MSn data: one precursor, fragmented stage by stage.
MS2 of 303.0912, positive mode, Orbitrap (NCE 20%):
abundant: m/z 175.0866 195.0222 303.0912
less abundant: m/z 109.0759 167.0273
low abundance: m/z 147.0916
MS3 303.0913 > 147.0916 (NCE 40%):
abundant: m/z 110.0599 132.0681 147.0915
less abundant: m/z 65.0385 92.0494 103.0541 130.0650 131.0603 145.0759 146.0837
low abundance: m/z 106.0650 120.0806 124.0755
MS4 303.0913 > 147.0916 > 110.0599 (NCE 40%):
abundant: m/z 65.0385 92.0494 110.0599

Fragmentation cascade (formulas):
C14H15N4O2S+ -(C5H4N2O2S)-> C9H11N2+
ADDUCT	[M+H]+
FORMULA	C14H14N4O2S
SMILES	Cc1ccnc(NC(=O)CC2CSc3nccc(=O)n32)c1
